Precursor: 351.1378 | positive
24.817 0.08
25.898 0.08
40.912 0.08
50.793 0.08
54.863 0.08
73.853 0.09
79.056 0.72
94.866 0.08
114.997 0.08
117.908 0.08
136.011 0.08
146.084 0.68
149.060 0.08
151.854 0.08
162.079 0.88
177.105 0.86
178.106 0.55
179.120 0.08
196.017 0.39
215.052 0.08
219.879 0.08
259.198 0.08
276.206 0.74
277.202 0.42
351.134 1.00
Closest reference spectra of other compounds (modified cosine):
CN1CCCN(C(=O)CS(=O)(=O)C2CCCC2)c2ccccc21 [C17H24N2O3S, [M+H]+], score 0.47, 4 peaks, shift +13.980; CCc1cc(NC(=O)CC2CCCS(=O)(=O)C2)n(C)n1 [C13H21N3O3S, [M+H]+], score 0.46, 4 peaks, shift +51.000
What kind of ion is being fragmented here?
[M+H]+
Which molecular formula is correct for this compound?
C17H22N2O4S
Connectivity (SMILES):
COc1ccc(C)cc1Cc1noc(CC2CCCS(=O)(=O)C2)n1
Instrument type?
Bruker timsTOF Pro 2
Collision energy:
20/40/60 eV combined
CCS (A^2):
250.7
